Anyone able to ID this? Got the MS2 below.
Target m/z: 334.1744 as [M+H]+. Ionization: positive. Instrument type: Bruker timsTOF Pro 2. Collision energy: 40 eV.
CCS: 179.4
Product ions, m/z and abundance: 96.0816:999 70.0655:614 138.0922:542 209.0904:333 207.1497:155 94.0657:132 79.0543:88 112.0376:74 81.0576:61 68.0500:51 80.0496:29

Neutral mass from [M+H]+: 334.1744 - 1.0073 = 333.1671 Da.
Accurate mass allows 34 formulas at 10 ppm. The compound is C15H22F3N3O2 (+2.1 ppm, 5 rings plus double bonds).
The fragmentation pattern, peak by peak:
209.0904 C8H12F3N2O+, loss of C7H11NO
207.1497 C12H19N2O+, loss of C3H4F3NO
112.0376 C3H5F3N+, loss of C12H18N2O2
96.0816 C6H10N+, loss of C9H13F3N2O2
81.0576 C5H7N+, loss of C10H16F3N2O2
70.0655 C4H8N+, loss of C11H15F3N2O2; pyrrolinium (proline/pyrrolidine immonium)
68.0500 C4H6N+, loss of C11H17F3N2O2
ID: CC(C)(C)c1cnc(CN2CCCC2C(=O)NCC(F)(F)F)o1  FORMULA: C15H22F3N3O2
Isomers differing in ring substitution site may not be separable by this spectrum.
